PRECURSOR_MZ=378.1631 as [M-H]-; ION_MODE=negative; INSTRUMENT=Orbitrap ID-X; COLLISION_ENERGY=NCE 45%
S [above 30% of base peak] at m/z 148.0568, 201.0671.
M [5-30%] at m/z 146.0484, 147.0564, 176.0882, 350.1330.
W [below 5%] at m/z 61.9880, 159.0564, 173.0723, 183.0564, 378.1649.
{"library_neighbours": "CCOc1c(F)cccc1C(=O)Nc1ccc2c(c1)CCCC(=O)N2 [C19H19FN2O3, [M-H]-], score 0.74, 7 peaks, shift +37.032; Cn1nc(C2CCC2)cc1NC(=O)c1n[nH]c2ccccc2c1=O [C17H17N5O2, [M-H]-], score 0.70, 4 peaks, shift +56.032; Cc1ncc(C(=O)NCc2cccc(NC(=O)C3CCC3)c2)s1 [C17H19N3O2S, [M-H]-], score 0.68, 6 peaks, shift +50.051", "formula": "C22H22FN3O2", "neutral_losses": "C2H4 (ethylene) to 350.1330", "groups": "amide, benzene ring, imidazole, aryl fluoride", "smiles": "O=C(CCCc1ccc2[nH]c(=O)[nH]c2c1)N1CC2(CCC2)c2c(F)cccc21"}
